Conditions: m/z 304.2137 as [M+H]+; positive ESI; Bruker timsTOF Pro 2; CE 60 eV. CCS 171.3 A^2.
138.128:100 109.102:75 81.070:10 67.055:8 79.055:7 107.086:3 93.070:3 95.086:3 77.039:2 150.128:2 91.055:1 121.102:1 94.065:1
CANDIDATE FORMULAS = C16H25N5O (+1.7 ppm), C13H26FN5O2 (-2.1 ppm), C16H33NS2 (+3.2 ppm), C15H30ClN3O (-4.3 ppm), C11H25F4N5 (+6.0 ppm); 8 CHNOPSFCl formulas within 10 ppm
FORMULA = C16H25N5O
SMILES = O=C(C1NCCC2CCCCC21)N1CCCn2nncc2C1
NAME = 1-{4H,5H,6H,7H,8H-[1,2,3]triazolo[1,5-a][1,4]diazepine-5-carbonyl}-decahydroisoquinoline
